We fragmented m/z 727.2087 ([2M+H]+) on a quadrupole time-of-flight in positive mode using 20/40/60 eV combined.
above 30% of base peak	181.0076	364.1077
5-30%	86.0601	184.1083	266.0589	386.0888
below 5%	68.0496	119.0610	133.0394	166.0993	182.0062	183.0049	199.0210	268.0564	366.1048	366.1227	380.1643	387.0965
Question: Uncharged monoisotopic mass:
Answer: 363.1001
Question: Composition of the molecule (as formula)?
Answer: C15H17N5O4S
Question: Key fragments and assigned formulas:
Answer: 364.1077 C15H18N5O4S+; 184.1083 C8H14N3O2+; 86.0601 C4H8NO+
Question: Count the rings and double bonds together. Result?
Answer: 10
Question: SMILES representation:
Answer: CCc1noc(C2CC(O)CN2S(=O)(=O)c2c[nH]c3ncccc23)n1
